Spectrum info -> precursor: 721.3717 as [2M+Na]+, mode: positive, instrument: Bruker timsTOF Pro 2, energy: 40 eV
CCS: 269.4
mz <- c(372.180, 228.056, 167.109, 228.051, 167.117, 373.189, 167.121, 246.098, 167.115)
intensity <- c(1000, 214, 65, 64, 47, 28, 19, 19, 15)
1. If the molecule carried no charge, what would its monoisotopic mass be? 349.1914
2. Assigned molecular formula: C17H24FN5O2
3. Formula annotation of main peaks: 372.180 C17H24FN5NaO2+; 167.117 C9H15N2O+
4. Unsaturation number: 8
5. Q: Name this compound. 1-{2-[(2-cyano-3-fluorophenyl)amino]ethyl}-3-methyl-3-[2-(morpholin-4-yl)ethyl]urea
6. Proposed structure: CN(CCN1CCOCC1)C(=O)NCCNc1cccc(F)c1C#N
